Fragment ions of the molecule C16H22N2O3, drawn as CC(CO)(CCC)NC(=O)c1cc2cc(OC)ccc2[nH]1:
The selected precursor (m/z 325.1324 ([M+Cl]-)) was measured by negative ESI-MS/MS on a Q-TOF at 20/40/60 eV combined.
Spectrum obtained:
325.1371   20 / 289.1546   1000 / 274.1314   558 / 244.1218   83 / 174.0446   76 / 156.0349   30 / 132.0469   49 / 131.0381   270
Collision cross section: 256.8
